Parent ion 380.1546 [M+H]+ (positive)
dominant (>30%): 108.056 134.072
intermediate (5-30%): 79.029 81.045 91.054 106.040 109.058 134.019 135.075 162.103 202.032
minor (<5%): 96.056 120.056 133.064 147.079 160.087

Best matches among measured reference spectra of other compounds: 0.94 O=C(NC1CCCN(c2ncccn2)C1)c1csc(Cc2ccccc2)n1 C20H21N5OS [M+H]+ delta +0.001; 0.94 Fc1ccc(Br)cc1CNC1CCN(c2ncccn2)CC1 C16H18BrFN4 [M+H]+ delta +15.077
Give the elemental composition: C20H21N5OS
Key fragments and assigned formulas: 134.072 C7H8N3+; 108.056 C5H6N3+; 79.029 C4H3N2+
DBE: 13
Give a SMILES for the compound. O=C(NC1CCN(c2ncccn2)CC1)c1csc(Cc2ccccc2)n1
Chemical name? 2-benzyl-N-[1-(pyrimidin-2-yl)piperidin-4-yl]-1,3-thiazole-4-carboxamide
Which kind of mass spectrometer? Bruker timsTOF Pro 2
Which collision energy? 60 eV
Collision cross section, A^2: 195.5
